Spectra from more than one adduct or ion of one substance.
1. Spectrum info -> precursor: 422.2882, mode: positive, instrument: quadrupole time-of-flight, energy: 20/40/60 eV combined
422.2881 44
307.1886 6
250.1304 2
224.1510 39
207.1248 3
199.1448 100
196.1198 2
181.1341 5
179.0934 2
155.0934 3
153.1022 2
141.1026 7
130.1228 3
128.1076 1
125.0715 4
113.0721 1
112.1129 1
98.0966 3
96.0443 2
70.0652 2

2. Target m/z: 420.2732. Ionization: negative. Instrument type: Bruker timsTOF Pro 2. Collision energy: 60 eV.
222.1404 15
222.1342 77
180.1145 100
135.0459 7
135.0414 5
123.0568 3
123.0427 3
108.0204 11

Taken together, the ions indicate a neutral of 421.2809 from 422.2882 as [M+H]+; 421.2805 from 420.2732 as [M-H]-.
Neutral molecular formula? C20H35N7O3. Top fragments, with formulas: from the [M+H]+ precursor, 307.1886 C14H23N6O2+; 224.1510 C10H18N5O+; 199.1448 C10H19N2O2+; 181.1341 C10H17N2O+; 141.1026 C7H13N2O+. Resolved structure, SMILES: CC1CN(CCCNC(=O)N2CCC(N(C)Cc3cc(=O)[nH]c(N)n3)C2)CC(C)O1.
